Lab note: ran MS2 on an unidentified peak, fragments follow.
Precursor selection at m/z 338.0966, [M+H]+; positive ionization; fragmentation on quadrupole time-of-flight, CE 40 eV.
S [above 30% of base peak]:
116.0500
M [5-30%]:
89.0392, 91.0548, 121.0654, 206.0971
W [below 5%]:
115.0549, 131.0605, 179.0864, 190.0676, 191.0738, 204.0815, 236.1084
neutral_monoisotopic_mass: 337.0885
What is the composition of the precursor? C18H16N3O2S+
Key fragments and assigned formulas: 121.0654 C8H9O+, 116.0500 C8H6N+, 91.0548 C7H7+, 89.0392 C7H5+
Fragment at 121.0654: C8H9O+
If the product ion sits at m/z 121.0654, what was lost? C10H7N3OS
Motif-indicating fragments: 91.0548 = benzyl/tropylium
Chemical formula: C18H15N3O2S
RDB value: 13
What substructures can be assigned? methoxy; nitrile; thioether; benzene ring
Candidate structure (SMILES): COc1ccccc1Cc1nnc(SCc2cccc(C#N)c2)o1
